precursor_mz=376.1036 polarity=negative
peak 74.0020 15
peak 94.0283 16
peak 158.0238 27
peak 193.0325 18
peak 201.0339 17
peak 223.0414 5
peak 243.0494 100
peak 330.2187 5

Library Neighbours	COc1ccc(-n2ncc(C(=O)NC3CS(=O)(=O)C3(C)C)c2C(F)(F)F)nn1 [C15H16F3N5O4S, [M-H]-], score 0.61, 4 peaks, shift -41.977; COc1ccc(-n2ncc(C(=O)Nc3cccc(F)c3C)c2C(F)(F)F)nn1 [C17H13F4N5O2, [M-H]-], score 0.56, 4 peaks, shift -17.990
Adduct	[M-H]-
Formula	C17H14F3N5O2
Fragments	243.0494 C9H6F3N4O-, 193.0325 C8H3F2N4-, 94.0283 C5H4NO-
Smiles	COc1ccc(-n2ncc(C(=O)Nc3cccc(C)c3)c2C(F)(F)F)nn1
Instrument	Bruker timsTOF Pro 2
Collision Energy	stepped 20/40/60 eV
Ccs	196.3
